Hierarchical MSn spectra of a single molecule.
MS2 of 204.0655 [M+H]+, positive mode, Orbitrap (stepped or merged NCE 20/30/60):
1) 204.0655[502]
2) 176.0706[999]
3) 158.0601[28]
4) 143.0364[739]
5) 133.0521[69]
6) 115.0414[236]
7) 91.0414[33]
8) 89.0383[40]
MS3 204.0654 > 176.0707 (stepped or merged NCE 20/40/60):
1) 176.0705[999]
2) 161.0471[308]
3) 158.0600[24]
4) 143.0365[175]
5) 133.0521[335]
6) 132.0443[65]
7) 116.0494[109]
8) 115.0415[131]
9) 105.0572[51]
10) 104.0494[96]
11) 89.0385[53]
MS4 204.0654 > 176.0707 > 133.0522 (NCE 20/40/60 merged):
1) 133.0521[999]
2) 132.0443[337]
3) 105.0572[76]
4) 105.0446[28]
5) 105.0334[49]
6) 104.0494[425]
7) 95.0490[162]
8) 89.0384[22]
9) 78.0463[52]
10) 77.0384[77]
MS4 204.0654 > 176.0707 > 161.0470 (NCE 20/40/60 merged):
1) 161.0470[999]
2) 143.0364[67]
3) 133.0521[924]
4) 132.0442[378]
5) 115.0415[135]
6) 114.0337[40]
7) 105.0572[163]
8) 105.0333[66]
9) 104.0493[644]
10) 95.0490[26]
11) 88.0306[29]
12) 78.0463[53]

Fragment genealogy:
C11H10NO3+ -(CO)-> C10H10NO2+ -(C2H3O)-> C8H7NO+
C11H10NO3+ -(CO)-> C10H10NO2+ -(CH3)-> C9H7NO2+
1. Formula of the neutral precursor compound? C11H9NO3
2. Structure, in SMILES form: COc1nc(C(=O)O)cc2ccccc12
